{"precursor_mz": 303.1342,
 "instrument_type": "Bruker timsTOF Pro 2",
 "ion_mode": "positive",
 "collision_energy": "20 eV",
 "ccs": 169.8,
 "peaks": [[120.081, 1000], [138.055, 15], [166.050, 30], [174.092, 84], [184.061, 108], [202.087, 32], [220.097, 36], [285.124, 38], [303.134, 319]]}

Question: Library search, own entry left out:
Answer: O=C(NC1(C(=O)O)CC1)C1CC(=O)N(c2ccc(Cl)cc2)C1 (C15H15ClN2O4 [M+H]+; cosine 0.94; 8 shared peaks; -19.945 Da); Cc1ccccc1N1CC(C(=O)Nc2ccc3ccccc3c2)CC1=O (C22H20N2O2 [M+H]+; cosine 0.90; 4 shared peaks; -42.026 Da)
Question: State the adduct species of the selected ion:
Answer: [M+H]+
Question: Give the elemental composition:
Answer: C16H18N2O4
Question: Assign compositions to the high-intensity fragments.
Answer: 184.061 C8H10NO4+, 174.092 C11H12NO+, 120.081 C8H10N+
Question: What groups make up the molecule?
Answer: carboxylic acid, amide, lactam, benzene ring
Question: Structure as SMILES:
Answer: Cc1ccc(N2CC(C(=O)NC3(C(=O)O)CC3)CC2=O)cc1
